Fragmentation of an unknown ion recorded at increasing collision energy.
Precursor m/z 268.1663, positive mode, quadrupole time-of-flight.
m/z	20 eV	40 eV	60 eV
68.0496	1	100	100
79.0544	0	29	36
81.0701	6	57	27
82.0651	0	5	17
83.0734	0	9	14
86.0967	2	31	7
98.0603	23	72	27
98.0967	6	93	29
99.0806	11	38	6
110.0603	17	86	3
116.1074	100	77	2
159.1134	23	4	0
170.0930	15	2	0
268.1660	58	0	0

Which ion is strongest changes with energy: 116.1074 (C6H14NO+) at the low end, 68.0496 (C4H6N+) at the high end.
{"adduct": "[M+H]+", "formula": "C13H21N3O3", "name": "3-[(3,5-dimethyl-1,2-oxazol-4-yl)methyl]-1-(2,2-dimethyloxolan-3-yl)urea", "smiles": "Cc1noc(C)c1CNC(=O)NC1CCOC1(C)C"}
